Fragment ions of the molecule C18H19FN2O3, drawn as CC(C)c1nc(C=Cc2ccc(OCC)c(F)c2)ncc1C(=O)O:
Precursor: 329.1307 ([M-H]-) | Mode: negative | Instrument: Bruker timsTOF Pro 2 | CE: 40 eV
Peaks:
strong (>30%): 207.057 227.064 [C13H8FN2O-] 228.071 [C13H9FN2O-] 257.111 [C15H14FN2O-]
medium (5-30%): 162.035 214.055 [C12H7FN2O-] 241.079 [C14H10FN2O-] 255.094 [C15H12FN2O-]
weak (<5%): 161.028 213.048 [C12H6FN2O-] 243.094 [C14H12FN2O-]
CCS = 194.0
